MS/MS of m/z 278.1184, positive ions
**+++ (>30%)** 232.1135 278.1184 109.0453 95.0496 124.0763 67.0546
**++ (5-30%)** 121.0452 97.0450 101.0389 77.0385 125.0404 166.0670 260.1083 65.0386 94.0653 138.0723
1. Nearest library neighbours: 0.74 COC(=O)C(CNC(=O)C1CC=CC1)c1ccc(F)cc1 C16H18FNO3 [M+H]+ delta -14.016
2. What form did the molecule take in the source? [M+H]+
3. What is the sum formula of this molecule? C15H16FNO3
4. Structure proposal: O=C(O)C(CNC(=O)C1CC12CC2)c1ccc(F)cc1
5. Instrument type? Bruker timsTOF Pro 2
6. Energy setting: stepped 20/40/60 eV
7. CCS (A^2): 160.2
